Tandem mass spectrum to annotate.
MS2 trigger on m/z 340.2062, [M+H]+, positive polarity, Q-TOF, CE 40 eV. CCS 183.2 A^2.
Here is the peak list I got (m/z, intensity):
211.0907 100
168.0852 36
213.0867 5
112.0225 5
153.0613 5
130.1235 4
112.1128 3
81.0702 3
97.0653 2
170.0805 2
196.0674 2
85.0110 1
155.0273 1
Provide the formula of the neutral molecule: C17H29N3O2S
Groups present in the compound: alcohol, urea, thiazole
In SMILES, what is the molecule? CN(CC1CCCC1O)C(=O)NCCc1csc(C(C)(C)C)n1
